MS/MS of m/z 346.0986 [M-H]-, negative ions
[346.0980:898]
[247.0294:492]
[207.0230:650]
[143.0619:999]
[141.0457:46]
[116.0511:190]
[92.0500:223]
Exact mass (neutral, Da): 347.1052. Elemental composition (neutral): C15H17N5O3S. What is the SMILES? CC(C)(C)c1nc(NS(=O)(=O)c2cnn(-c3ccccc3)c2)no1. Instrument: Bruker timsTOF Pro 2. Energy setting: stepped 20/40/60 eV. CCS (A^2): 186.1.
